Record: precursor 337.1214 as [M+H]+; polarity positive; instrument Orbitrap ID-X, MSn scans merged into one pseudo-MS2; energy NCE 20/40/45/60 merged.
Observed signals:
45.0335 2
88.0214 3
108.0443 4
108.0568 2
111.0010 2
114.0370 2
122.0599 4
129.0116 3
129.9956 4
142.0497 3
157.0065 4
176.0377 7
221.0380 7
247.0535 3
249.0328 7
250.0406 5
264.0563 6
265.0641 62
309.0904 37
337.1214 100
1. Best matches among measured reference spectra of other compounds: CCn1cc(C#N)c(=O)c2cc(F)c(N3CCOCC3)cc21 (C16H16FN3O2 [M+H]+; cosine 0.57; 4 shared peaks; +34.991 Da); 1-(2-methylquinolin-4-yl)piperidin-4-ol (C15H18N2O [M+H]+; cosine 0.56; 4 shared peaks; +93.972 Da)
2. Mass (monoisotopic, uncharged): 336.1144
3. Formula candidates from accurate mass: C16H20N2O4S (-0.8 ppm), C17H21FN2S2 (+3.3 ppm), C15H23F2O2PS (+5.0 ppm); 43 CHNOPSFCl formulas within 5 ppm
4. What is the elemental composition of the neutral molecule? C16H20N2O4S
5. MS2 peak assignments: 309.0904 C14H17N2O4S+, 265.0641 C12H13N2O3S+, 264.0563 C12H12N2O3S+, 247.0535 C12H11N2O2S+
6. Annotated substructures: ester; alcohol; methoxy; benzene ring; thiazole
7. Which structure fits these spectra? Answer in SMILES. CCOC(=O)c1sc(=Nc2ccc(OC)cc2)n(CCO)c1C
